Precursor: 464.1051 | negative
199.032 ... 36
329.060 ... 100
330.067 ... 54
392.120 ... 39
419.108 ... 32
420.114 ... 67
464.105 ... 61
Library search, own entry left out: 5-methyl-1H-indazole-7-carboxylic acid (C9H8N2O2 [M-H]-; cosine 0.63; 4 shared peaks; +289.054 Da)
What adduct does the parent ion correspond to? [M-H]-
Formulas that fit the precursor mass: C13H19F4N5O9 (+1.0 ppm), C12H23ClF6N5O3P (-1.6 ppm), C29H20ClNO3 (-1.7 ppm), C26H19F3NO2P (+3.9 ppm); 168 CHNOPSFCl formulas within 5 ppm
Molecular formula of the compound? C29H20ClNO3
Structure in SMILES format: O=C(O)c1cccc(CN2C(=O)C(=C(c3ccccc3)c3ccc(Cl)cc3)c3ccccc32)c1
Instrument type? Orbitrap ID-X
Energy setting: NCE 30%
